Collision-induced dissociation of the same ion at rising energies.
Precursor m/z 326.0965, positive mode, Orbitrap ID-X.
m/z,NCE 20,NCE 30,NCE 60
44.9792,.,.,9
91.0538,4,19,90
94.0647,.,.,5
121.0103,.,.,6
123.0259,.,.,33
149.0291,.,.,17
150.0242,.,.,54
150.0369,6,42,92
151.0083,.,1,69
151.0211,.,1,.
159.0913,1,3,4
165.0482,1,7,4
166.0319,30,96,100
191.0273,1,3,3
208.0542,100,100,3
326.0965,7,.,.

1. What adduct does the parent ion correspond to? [M+H]+
2. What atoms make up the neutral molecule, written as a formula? C17H15N3O2S
3. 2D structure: CSc1ccccc1-c1nnc(NC(=O)Cc2ccccc2)o1
